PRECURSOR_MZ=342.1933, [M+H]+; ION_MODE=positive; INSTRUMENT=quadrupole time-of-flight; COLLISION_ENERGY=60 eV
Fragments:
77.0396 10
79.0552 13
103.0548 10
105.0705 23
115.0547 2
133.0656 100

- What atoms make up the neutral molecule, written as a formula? C18H23N5O2
- Elucidated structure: c12ccc(CN3CCN(C(=O)CCn4cncn4)CC3)cc1CCO2
